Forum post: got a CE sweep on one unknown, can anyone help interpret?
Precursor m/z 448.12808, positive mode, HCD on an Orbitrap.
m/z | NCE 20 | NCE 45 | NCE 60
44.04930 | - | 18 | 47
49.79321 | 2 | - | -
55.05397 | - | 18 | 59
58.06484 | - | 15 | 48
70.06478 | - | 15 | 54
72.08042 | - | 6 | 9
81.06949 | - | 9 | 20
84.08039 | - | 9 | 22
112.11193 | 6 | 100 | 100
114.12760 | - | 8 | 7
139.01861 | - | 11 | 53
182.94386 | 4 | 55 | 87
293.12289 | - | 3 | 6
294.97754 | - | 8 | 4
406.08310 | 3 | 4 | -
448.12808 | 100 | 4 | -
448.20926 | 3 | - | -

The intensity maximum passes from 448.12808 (C23H28BrFNO2+) at low energy to 112.11193 (C7H14N+) at high energy.
Precursor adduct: [M+H]+
Provide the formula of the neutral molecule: C23H27BrFNO2
Predicted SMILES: C(C=C)N(C)CCCCCCOc1ccc(C(=O)c2ccc(Br)cc2)c(F)c1
Name: Ro 48-8071
